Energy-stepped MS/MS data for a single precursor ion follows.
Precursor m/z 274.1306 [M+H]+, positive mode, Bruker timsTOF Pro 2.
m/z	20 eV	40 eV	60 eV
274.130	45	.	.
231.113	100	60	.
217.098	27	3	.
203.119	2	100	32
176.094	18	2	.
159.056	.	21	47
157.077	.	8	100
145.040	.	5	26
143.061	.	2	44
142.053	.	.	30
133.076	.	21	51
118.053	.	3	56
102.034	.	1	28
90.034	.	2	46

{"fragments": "176.094 C8H10N5+; 102.034 C7H4N+; 90.034 C6H4N+", "formula": "C13H15N5O2", "smiles": "Cn1nnnc1-c1cccc(NC(=O)C2CCCO2)c1"}
